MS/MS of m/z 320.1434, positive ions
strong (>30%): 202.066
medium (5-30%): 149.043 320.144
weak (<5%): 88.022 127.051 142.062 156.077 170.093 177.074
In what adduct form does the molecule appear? [M+H]+
Exact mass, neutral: 319.1354
Composition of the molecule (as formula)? C16H21N3O2S
Which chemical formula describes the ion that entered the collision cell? C16H22N3O2S+
Inferred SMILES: CC1SCCN(CC(=O)N2CCNC2=O)C1c1ccccc1
Can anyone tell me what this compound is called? 1-[2-(2-methyl-3-phenylthiomorpholin-4-yl)acetyl]imidazolidin-2-one
Which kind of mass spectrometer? Bruker timsTOF Pro 2
Collision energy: 20 eV
Collision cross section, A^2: 172.8
